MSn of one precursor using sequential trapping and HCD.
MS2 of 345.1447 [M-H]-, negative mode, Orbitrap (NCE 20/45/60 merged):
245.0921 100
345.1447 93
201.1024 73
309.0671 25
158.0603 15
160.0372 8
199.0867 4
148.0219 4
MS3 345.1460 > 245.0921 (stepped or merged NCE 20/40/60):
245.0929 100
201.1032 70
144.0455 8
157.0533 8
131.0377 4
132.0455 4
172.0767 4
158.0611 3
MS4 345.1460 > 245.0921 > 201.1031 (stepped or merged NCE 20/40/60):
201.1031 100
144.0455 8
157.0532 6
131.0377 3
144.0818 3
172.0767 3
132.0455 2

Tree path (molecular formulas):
C18H21N2O5- -(C5H8O2)-> C13H13N2O3- -(CO2)-> C12H13N2O-
1. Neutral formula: C18H22N2O5
2. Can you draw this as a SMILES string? c12ccc(C(=O)O)cc1C1(CCN(C(=O)OC(C)(C)C)CC1)C(=O)N2
